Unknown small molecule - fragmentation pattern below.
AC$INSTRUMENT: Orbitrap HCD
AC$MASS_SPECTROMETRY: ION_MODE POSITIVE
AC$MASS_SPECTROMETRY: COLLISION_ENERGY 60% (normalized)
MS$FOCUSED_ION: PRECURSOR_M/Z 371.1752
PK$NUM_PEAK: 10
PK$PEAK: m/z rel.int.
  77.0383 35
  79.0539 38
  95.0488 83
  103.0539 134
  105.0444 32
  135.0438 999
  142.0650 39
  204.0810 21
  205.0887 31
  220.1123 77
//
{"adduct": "[M+H]+", "formula": "C24H22N2O2", "smiles": "COc1ccccc1C(=O)NCC(c1ccccc1)c1c[nH]c2ccccc12"}
